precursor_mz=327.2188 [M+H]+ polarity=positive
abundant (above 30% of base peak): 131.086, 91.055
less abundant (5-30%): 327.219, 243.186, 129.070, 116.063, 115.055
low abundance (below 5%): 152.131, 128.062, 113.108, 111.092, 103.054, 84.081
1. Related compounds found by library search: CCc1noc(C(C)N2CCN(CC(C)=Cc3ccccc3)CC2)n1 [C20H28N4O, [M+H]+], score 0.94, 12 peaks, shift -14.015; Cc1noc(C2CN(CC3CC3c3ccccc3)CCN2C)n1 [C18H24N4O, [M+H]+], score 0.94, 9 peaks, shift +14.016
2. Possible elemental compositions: C11H28ClFN8 (+1.8 ppm), C19H26N4O (+2.6 ppm), C14H26F4N4 (+6.6 ppm); 20 CHNOPSFCl formulas within 10 ppm
3. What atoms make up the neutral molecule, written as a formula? C19H26N4O
4. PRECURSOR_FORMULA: C19H27N4O+
5. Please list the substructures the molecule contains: tertiary amine; benzene ring; piperazine
6. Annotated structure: CC(=Cc1ccccc1)CN1CCN(C(C)c2nc(C)no2)CC1
7. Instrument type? Bruker timsTOF Pro 2
8. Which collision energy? stepped 20/40/60 eV
9. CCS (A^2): 187.6
